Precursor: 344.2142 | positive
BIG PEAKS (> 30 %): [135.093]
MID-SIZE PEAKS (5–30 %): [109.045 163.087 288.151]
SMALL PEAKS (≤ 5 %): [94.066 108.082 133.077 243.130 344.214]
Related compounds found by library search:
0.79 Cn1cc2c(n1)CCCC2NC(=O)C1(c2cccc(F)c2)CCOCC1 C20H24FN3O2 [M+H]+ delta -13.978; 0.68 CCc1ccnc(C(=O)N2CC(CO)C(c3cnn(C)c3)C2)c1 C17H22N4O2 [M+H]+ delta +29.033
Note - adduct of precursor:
[M+H]+
Which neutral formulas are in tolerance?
C20H26FN3O (+2.7 ppm), C17H30FN3OS (-7.1 ppm), C14H31ClFN3O3 (+9.1 ppm); 25 CHNOPSFCl formulas within 10 ppm
Identify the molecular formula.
C20H26FN3O
Which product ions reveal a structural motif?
109.045 = fluorobenzyl
What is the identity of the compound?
N-tert-butyl-N-[(3-fluorophenyl)methyl]-1-methyl-4,5,6,7-tetrahydro-1H-indazole-6-carboxamide
Structure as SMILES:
Cn1ncc2c1CC(C(=O)N(Cc1cccc(F)c1)C(C)(C)C)CC2
Which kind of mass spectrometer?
Bruker timsTOF Pro 2
Collision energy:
40 eV
Collision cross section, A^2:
188.1
